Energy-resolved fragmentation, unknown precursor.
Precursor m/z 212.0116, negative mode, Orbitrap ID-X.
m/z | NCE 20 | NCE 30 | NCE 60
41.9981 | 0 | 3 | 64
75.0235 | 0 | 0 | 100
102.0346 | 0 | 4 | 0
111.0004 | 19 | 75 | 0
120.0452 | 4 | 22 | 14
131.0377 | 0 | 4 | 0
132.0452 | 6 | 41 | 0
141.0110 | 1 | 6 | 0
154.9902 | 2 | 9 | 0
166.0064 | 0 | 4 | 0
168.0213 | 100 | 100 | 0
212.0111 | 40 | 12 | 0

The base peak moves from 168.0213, C8H7ClNO-, at the lowest energy to 75.0235, C6H3-, at the highest.
- Adduct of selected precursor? [M-H]-
- Annotate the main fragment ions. 168.0213 C8H7ClNO-; 132.0452 C8H6NO-; 120.0452 C7H6NO-; 111.0004 C6H4Cl-; 75.0235 C6H3-; 41.9981 CNO-
- Give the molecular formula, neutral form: C9H8ClNO3
- Class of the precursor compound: Organic acids and derivatives / Carboxylic acids and derivatives
- Tentative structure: O=C(O)CNC(=O)c1cccc(Cl)c1
